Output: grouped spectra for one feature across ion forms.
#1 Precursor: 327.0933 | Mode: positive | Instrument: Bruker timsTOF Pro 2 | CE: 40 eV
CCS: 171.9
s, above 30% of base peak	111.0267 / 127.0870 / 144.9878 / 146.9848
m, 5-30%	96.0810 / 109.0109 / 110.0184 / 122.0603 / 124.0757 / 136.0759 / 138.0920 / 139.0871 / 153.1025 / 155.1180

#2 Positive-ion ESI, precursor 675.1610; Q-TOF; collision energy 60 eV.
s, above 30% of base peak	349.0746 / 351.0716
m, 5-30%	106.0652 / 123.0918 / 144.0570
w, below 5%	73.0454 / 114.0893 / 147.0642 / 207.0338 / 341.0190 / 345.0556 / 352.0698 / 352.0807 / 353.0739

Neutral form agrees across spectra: 326.0860 from 327.0933 as [M+H]+; 326.0859 from 675.1610 as [2M+Na]+.
FORMULA	C15H19ClN2O2S
FRAGMENTS	from the [M+H]+ precursor, 155.1180 C8H15N2O+, 144.9878 C6H6ClS+, 139.0871 C7H11N2O+, 127.0870 C6H11N2O+, 111.0267 C6H7S+
SMILES	CC(C(=O)N1CCCC2(CNC(=O)C2)C1)c1ccc(Cl)s1
